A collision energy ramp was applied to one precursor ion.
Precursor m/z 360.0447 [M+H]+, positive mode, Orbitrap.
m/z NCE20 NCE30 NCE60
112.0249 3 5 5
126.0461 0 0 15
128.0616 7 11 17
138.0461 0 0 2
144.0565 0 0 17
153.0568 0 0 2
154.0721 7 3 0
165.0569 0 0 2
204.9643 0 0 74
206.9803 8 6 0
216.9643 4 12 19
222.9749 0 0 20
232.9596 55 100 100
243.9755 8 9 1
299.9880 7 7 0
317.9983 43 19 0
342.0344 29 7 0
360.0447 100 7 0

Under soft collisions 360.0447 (C15H15BrN5O+) leads; under hard collisions 232.9596 (C11H6BrO+) leads.
1. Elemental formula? C15H14BrN5O
2. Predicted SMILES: c1cc(Br)c2cccc(C(=O)Nc3nnn(CCC)n3)c2c1
3. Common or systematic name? 5-bromo-N-(2-propyl-2H-tetraazol-5-yl)-1-naphthamide
